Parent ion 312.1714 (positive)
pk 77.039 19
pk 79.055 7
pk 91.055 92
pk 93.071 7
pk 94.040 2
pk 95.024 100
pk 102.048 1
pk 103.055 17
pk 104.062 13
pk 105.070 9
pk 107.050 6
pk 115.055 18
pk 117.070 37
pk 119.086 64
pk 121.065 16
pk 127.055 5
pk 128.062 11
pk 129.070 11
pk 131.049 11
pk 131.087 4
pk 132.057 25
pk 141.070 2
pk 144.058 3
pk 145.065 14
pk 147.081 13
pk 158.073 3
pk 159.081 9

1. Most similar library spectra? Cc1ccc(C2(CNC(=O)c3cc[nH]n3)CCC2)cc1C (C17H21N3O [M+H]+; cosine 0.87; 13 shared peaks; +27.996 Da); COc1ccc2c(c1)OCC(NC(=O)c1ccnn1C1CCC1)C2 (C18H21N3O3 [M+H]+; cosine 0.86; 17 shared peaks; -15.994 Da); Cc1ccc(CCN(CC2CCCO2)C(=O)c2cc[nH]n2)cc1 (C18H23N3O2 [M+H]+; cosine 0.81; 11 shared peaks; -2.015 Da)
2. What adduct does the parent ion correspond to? [M+H]+
3. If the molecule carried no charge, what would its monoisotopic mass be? 311.1634
4. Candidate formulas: C18H21N3O2 (+2.4 ppm), C8H19F2N9O2 (+3.7 ppm), C13H22ClN7 (+5.1 ppm); 24 CHNOPSFCl formulas within 10 ppm
5. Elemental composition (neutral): C18H21N3O2
6. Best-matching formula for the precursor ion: C18H22N3O2+
7. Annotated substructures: amide; benzene ring; pyrazole
8. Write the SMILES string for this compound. Cc1cccc2c1OCC(NC(=O)c1ccnn1C1CCC1)C2
9. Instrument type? Bruker timsTOF Pro 2
10. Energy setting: 60 eV
11. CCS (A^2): 180.0
